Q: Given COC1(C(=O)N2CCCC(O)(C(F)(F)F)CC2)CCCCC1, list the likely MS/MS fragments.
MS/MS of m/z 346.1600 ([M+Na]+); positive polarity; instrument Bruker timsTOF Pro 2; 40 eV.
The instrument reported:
**Moderate (5-30%)** 85.041 / 105.070 / 140.069 / 198.125 / 215.077 / 220.038 / 224.139
**Major (>30%)** 114.055 / 135.041
Ion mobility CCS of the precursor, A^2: 177.2
